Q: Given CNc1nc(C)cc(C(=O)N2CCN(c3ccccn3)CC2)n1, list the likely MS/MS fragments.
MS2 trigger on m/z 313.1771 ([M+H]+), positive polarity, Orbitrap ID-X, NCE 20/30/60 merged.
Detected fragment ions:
313.177 858
295.167 113
270.135 96
193.109 999
149.082 156
147.092 31
122.071 459
121.076 198
96.044 69
95.060 731
81.044 189
68.049 47
